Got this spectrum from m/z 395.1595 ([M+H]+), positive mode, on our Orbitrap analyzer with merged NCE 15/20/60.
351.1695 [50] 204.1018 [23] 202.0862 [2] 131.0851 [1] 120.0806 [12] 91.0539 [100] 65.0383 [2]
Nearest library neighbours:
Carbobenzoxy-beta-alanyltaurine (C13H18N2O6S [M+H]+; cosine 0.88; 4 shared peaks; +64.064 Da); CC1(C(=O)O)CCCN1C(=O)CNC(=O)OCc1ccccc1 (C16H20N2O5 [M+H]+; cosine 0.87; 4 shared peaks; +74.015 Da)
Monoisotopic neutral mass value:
394.1529
Predicted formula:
C22H22N2O5
Peak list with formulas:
351.1695 C21H23N2O3+, 204.1018 C12H14NO2+, 91.0539 C7H7+
Identify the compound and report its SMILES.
O=C(NCC(=O)N1CCC2(CC1)OC(=O)c1ccccc12)OCc1ccccc1
